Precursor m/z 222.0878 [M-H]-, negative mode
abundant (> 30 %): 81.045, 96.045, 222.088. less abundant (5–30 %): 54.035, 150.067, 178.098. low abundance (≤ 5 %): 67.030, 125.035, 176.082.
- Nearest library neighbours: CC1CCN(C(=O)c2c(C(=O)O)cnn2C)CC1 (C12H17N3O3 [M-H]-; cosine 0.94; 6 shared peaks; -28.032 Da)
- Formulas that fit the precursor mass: C5H14ClN7O (+1.1 ppm), C8H15F2N3S (-1.8 ppm), C10H13N3O3 (-2.8 ppm)
- Neutral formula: C10H13N3O3
- What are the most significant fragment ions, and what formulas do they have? 178.098 C9H12N3O-, 150.067 C7H8N3O-, 96.045 C5H6NO-, 81.045 C4H5N2-, 54.035 C3H4N-
- Resolved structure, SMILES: Cn1nccc1C(=O)N1CCCC1C(=O)O
- Instrument: Orbitrap ID-X
- Which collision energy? NCE 20
